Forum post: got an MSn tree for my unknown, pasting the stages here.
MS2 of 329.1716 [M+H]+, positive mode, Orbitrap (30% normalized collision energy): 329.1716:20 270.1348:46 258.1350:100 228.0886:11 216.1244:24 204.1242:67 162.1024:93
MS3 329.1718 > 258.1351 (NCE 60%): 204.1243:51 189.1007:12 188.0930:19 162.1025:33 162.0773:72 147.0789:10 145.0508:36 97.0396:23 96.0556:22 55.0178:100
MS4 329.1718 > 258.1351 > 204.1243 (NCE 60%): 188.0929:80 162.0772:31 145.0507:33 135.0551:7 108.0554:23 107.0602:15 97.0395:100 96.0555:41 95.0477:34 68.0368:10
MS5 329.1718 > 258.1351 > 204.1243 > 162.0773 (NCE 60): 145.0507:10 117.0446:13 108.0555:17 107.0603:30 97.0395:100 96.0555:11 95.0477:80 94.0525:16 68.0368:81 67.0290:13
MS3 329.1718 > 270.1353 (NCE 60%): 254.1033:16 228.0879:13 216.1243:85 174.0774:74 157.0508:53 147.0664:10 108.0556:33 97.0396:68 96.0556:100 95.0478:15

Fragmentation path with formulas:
C16H21N6O2+ -(C3H5NO)-> C13H16N5O+ -(C3H2O)-> C10H14N5+ -(C3H6)-> C7H8N5+
C16H21N6O2+ -(C2H5NO)-> C14H16N5O+
- What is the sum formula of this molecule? C16H20N6O2
- Canonical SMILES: CC(=O)N1CC(C(=O)Nc2cc(C(C)C)nn2-c2ncccn2)C1
- Annotated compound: 1-acetyl-N-[3-(propan-2-yl)-1-(pyrimidin-2-yl)-1H-pyrazol-5-yl]azetidine-3-carboxamide
